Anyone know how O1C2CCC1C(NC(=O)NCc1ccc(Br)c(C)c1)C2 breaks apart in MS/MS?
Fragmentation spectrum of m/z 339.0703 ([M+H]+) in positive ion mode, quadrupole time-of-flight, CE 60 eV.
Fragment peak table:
182.981 100 C8H8Br+, 104.062 55 C8H8+, 103.055 37 C8H7+, 102.047 3 C8H6+, 78.047 23 C6H6+, 77.039 18 C6H5+
